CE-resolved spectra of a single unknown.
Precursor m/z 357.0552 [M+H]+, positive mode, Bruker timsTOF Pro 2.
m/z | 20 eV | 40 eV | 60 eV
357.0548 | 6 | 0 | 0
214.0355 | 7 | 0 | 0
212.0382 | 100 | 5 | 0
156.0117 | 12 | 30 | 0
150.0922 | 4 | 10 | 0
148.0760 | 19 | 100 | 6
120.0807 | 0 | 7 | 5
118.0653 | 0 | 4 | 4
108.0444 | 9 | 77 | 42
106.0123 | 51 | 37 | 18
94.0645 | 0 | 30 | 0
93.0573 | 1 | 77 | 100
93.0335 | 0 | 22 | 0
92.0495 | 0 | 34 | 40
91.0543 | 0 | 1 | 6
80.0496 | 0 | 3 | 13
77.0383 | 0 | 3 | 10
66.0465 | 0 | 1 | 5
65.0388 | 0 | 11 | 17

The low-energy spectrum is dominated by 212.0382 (C9H10NO3S+), the high-energy spectrum by 93.0573 (C6H7N+).
{"formula": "C12H15F3N2O3S2", "smiles": "CCC(=O)Nc1ccc(S(=O)(=O)NCCSC(F)(F)F)cc1"}
